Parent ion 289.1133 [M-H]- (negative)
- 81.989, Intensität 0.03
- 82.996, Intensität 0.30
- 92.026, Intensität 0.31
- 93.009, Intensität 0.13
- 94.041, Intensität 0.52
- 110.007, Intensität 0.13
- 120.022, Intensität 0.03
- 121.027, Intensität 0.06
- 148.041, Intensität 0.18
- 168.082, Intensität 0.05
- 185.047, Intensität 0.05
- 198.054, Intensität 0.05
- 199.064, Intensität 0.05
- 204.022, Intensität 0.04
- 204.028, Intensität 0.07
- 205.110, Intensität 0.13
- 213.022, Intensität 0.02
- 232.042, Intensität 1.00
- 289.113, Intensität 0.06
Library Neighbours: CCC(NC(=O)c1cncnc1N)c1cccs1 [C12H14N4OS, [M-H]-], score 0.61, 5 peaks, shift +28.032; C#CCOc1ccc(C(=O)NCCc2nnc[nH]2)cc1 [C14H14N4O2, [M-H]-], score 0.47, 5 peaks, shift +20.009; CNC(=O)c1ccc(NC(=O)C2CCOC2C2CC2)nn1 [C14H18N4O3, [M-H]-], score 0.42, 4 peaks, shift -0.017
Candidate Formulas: C6H20ClFN8S (+0.5 ppm), C14H18N4OS (+1.5 ppm), C13H23ClN2OS (-4.8 ppm), C6H14F4N8O (-7.2 ppm), C14H15FN4O2 (+9.2 ppm); 29 CHNOPSFCl formulas within 10 ppm
Formula: C14H18N4OS
Fragments: 232.042 C10H8N4OS-; 148.041 C6H4N4O-; 94.041 C4H4N3-; 92.026 C4H2N3-; 82.996 C4H3S-
Smiles: CC(C)(C)C(NC(=O)c1cncnc1N)c1cccs1
Instrument: Bruker timsTOF Pro 2
Collision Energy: 40 eV
Ccs: 167.4
